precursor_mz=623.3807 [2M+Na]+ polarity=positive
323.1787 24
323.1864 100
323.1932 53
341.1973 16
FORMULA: C17H24N4O
INSTRUMENT: Bruker timsTOF Pro 2
COLLISION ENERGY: 40 eV
CCS: 250.4
